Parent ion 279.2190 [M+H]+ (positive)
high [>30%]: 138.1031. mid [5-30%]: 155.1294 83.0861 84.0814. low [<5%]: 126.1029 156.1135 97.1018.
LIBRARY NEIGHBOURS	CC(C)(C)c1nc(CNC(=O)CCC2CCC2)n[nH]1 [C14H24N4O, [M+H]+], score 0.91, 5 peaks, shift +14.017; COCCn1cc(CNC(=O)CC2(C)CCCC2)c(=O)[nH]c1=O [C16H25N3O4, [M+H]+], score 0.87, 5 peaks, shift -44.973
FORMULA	C15H26N4O
PRECURSOR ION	C15H27N4O+
FRAGMENTS	155.1294 C7H15N4+; 138.1031 C7H12N3+; 84.0814 C5H10N+; 83.0861 C6H11+
SMILES	CC(C)(C)c1nc(CNC(=O)CC(C)(C)C2CC2)n[nH]1
NAME	N-[(5-tert-butyl-1H-1,2,4-triazol-3-yl)methyl]-3-cyclopropyl-3-methylbutanamide
INSTRUMENT	Bruker timsTOF Pro 2
COLLISION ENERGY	40 eV
